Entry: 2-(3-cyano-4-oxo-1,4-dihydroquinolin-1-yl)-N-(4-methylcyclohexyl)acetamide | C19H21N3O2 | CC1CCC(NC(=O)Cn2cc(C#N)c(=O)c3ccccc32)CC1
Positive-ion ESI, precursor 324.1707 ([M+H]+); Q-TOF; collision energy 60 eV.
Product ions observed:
m/z (Th) & RA \\
65.0403 & 3 \\
77.0398 & 3 \\
80.0639 & 4 \\
81.0694 & 3 \\
93.0695 & 7 \\
95.0867 & 33 \\
97.1027 & 13 \\
104.0508 & 15 \\
116.0455 & 3 \\
116.0500 & 8 \\
117.0708 & 4 \\
118.0649 & 3 \\
128.0517 & 7 \\
155.0626 & 7 \\
158.0479 & 3 \\
171.0558 & 100 \\
183.0560 & 3 \\
184.0649 & 5 \\
185.0728 & 8 \\
221.1048 & 3 \\
